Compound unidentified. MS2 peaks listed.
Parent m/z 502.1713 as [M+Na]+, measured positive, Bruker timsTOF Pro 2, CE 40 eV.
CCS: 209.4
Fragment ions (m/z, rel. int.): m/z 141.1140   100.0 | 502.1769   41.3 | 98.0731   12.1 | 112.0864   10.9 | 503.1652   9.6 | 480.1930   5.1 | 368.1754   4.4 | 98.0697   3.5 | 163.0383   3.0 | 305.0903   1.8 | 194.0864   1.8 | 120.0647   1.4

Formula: C24H25F4N3O3
Groups: amide, benzene ring, pyridine, piperidine, trifluoromethyl, aryl fluoride
Smiles: O=C(c1ccc(Oc2ccccc2F)nc1)N1CCC(C2CCCN(C(=O)C(F)(F)F)C2)CC1
Name: 2,2,2-trifluoro-1-{1'-[6-(2-fluorophenoxy)pyridine-3-carbonyl]-[3,4'-bipiperidin]-1-yl}ethan-1-one
